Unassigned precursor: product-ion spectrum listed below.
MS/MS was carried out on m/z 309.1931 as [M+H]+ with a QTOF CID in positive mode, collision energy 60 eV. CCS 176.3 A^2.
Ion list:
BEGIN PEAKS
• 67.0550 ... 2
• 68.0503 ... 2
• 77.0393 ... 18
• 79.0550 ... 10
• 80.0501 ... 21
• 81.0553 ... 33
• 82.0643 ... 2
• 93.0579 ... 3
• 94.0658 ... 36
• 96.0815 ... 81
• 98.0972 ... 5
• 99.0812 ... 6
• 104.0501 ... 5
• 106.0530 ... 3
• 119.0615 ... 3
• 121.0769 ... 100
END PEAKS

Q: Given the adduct [M+H]+, what is the neutral mass? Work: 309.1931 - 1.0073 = 308.1858 Da.
Formula: C15H24N4O3, +3.2 ppm, RDBE 6 (one of 15 candidates at 10 ppm).
With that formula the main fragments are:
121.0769 C7H9N2+, loss of C8H16N2O3
104.0501 C7H6N+, loss of C8H19N3O3
99.0812 C6H11O+, loss of C9H14N4O2
98.0972 C6H12N+, loss of C9H13N3O3
96.0815 C6H10N+, loss of C9H15N3O3
94.0658 C6H8N+, loss of C9H17N3O3
80.0501 C5H6N+, loss of C10H19N3O3
79.0550 C6H7+, loss of C9H18N4O3
Each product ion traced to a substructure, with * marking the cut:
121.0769 *C1CCc2cn[nH]c2C1
The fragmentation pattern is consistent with COCC1(O)CCN(C(=O)NC2CCc3cn[nH]c3C2)CC1, formula C15H24N4O3.
